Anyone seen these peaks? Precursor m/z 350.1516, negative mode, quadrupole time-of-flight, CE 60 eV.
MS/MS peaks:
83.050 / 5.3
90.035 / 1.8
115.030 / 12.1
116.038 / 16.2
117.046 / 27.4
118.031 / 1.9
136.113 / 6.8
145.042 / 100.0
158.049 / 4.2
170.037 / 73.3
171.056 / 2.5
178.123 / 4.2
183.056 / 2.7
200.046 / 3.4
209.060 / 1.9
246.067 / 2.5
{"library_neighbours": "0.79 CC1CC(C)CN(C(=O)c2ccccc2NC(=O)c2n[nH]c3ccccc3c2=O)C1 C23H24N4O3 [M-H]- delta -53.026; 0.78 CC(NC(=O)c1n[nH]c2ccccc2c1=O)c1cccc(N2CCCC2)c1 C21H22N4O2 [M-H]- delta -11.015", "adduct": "[M-H]-", "formula": "C20H21N3O3", "fragments": "170.037 C9H4N3O-; 145.042 C8H5N2O-; 117.046 C7H5N2-; 116.038 C7H4N2-; 115.030 C7H3N2-", "groups": "amide; benzene ring; furan", "smiles": "Cc1ccc(C2CCCCCN2C(=O)c2n[nH]c3ccccc3c2=O)o1"}
